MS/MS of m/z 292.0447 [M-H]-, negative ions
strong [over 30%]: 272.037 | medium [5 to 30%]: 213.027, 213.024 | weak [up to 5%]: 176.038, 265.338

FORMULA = C14H12FNO3S
PRECURSOR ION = C14H11FNO3S-
FRAGMENTS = 272.037 C14H10NO3S-
NAME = methyl 4-fluoro-3-[2-(thiophen-2-yl)acetamido]benzoate
SMILES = COC(=O)c1ccc(F)c(NC(=O)Cc2cccs2)c1
INSTRUMENT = Bruker timsTOF Pro 2
COLLISION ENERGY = 20 eV
CCS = 168.8
